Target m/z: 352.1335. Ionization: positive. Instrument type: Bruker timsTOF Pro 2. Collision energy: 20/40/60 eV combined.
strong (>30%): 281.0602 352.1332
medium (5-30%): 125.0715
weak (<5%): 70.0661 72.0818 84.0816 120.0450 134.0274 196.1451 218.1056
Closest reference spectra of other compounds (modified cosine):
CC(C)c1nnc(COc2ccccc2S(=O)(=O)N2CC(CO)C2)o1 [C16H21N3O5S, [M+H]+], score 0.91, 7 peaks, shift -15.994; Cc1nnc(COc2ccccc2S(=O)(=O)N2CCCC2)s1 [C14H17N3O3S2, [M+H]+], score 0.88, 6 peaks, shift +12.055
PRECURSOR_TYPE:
[M+H]+
Monoisotopic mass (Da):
351.1253
Formulas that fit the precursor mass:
C13H22FN3O5S (-0.6 ppm), C18H23Cl2N3 (-1.9 ppm), C21H18FNO3 (-2.4 ppm), C16H21N3O4S (+2.7 ppm), C19H17F4NO (+4.5 ppm); 75 CHNOPSFCl formulas within 10 ppm
Formula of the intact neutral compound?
C16H21N3O4S
Top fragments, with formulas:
281.0602 C12H13N2O4S+, 125.0715 C6H9N2O+
What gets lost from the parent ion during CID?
C4H9N (pyrrolidine) to 281.0602
Name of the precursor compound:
2-(propan-2-yl)-5-{[2-(pyrrolidine-1-sulfonyl)phenoxy]methyl}-1,3,4-oxadiazole
Compound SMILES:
CC(C)c1nnc(COc2ccccc2S(=O)(=O)N2CCCC2)o1
